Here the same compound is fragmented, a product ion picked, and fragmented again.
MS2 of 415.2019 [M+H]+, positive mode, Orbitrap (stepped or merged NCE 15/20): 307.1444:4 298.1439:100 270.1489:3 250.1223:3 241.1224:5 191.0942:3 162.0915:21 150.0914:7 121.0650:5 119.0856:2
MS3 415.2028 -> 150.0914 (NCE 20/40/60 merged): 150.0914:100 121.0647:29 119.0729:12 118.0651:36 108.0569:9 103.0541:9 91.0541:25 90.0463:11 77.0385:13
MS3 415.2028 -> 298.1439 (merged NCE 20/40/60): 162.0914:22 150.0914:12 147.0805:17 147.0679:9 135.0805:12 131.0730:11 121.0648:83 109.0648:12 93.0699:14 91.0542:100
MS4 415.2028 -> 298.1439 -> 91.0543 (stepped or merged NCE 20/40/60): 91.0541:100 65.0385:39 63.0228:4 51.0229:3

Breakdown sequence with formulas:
C26H27N2O3+ -(C17H15NO2)-> C9H12NO+
C26H27N2O3+ -(C8H7N)-> C18H20NO3+ -(C11H13NO3)-> C7H7+
Formula: C26H26N2O3. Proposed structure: COc1ccc(C(CNC(=O)COc2ccccc2C)c2c[nH]c3ccccc23)cc1.
